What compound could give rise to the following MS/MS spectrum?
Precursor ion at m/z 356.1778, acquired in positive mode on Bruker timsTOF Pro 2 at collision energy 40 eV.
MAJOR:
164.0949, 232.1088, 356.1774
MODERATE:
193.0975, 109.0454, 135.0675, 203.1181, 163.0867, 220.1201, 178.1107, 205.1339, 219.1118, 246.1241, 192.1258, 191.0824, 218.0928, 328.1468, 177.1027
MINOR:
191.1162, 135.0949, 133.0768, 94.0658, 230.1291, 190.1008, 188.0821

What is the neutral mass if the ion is [M+H]+? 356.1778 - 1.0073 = 355.1705 Da.
Of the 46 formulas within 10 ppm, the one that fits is C20H22FN3O2 (+2.6 ppm, RDBE 11).
Here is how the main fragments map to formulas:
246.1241 C13H16N3O2+, loss of C7H7F
232.1088 C12H14N3O2+, loss of C8H9F
218.0928 C11H12N3O2+, loss of C9H11F
193.0975 C10H13N2O2+, loss of C10H10FN
191.0824 C10H11N2O2+, loss of C10H12FN
164.0949 C9H12N2O+, loss of C11H11FNO
163.0867 C9H11N2O+, loss of C11H12FNO
135.0675 C8H9NO+, loss of C12H14FN2O
109.0454 C7H6F+, loss of C13H17N3O2; fluorobenzyl
Substructures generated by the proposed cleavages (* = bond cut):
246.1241 *N(C(=O)c1cncc(N2CCOCC2)c1)C1CC1
218.0928 *CN(*)C(=O)c1cncc(N2CCOCC2)c1
193.0975 *C(=O)c1cncc(N2CCOCC2)c1
191.0824 *C(=O)c1cncc(N2CCOCC2)c1
What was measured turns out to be O=C(c1cncc(N2CCOCC2)c1)N(Cc1ccccc1F)C1CC1, i.e. C20H22FN3O2.
